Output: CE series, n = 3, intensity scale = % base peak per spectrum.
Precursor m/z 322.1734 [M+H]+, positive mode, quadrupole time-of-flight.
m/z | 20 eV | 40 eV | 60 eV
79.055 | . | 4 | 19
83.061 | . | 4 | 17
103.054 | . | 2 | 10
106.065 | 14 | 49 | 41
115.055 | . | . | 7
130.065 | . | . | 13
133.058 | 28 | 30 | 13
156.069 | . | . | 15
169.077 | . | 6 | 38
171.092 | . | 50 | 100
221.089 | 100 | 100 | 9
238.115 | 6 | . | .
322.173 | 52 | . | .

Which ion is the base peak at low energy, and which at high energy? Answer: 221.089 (C12H11F2N2+) and 171.092 (C11H11N2+), respectively.
{"fragments": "221.089 C12H11F2N2+, 171.092 C11H11N2+, 169.077 C11H9N2+, 133.058 C5H7F2N2+, 130.065 C9H8N+, 106.065 C7H8N+, 103.054 C8H7+, 83.061 C4H7N2+", "formula": "C17H21F2N3O", "smiles": "CCCCC(=O)NC(Cc1nccn1C(F)F)c1ccccc1"}
